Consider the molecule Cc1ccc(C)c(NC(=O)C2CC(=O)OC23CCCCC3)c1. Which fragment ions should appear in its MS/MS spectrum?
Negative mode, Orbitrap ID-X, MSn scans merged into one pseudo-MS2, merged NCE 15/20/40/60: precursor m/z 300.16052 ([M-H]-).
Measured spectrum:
(41.00311 3)
(41.99834 6)
(53.00312 6)
(55.01878 7)
(120.08180 29)
(130.06619 7)
(140.05055 4)
(146.06107 7)
(154.06619 2)
(155.07404 9)
(156.08172 63)
(158.09745 7)
(159.06883 2)
(172.07663 2)
(174.09215 81)
(184.07658 5)
(202.08705 100)
(256.17050 4)
(300.16052 4)
